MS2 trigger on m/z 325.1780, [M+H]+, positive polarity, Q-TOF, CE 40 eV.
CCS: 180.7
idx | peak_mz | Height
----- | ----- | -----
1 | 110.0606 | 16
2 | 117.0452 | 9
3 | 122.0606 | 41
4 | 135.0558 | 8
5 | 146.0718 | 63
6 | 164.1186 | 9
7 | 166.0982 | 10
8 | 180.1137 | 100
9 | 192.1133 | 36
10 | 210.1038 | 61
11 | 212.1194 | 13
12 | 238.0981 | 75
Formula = C17H20N6O
Smiles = Cc1nc(N2CCC(c3cc(O)nc(N(C)C)n3)C2)ccc1C#N
